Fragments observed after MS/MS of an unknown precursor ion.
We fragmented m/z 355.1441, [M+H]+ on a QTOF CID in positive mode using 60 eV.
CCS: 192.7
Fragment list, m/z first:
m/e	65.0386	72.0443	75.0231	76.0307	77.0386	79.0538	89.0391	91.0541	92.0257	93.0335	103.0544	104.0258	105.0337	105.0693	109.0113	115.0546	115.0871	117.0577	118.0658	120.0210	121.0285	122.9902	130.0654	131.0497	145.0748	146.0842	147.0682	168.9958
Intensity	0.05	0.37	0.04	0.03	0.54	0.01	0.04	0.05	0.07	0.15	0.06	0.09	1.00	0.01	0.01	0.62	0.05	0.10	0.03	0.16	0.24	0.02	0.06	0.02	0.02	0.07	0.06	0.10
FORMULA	C15H22N4O4S
SMILES	C=CCNS(=O)(=O)c1cccc(C(=O)NCCNC(=O)N(C)C)c1
